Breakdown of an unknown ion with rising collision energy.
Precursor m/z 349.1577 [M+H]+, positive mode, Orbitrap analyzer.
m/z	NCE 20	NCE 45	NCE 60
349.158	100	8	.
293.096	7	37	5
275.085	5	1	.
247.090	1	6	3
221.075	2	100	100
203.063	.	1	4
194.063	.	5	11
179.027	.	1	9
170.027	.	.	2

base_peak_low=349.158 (C18H25N2O3S+); base_peak_high=221.075 (C11H13N2OS+)
{"formula": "C18H24N2O3S", "smiles": "CCCCOC(=O)C(C)n1cnc2sc3c(c2c1=O)CCC(C)C3"}
